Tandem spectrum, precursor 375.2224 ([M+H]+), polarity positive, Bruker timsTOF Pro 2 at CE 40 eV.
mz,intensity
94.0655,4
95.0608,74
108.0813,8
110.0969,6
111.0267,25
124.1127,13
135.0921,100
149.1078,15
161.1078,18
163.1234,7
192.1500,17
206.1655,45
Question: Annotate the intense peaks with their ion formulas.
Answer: 206.1655 C12H20N3+; 192.1500 C11H18N3+; 161.1078 C10H13N2+; 149.1078 C9H13N2+; 135.0921 C8H11N2+; 124.1127 C8H14N+; 111.0267 C6H7S+; 95.0608 C5H7N2+
Question: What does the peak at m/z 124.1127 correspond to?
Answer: C8H14N+
Question: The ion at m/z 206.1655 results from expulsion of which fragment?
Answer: C8H11NOS
Question: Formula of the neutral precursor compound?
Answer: C20H30N4OS
Question: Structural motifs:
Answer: amide; tertiary amine; piperidine; thiophene; pyrazole
Question: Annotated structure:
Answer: CCN1CCCC(CN(C)C(=O)C(C)c2cccs2)C1c1cnn(C)c1
Question: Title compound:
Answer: N-{[(2R,3S)-1-ethyl-2-(1-methyl-1H-pyrazol-4-yl)piperidin-3-yl]methyl}-N-methyl-2-(thiophen-2-yl)propanamide
